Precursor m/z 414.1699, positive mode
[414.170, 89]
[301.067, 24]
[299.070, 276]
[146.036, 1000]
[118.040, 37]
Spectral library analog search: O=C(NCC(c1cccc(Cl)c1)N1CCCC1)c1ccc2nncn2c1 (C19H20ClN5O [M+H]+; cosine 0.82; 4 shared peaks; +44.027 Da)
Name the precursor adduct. [M+H]+
What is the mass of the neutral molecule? 413.1619
What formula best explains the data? C21H24ClN5O2
Deduce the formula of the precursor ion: C21H25ClN5O2+
Which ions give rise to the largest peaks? 299.070 C15H12ClN4O+, 146.036 C7H4N3O+, 118.040 C6H4N3+
Proposed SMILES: CC1(C)CN(C(CNC(=O)c2cnn3cccnc23)c2ccc(Cl)cc2)CCO1
MS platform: Bruker timsTOF Pro 2
Energy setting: stepped 20/40/60 eV
Collision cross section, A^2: 201.1
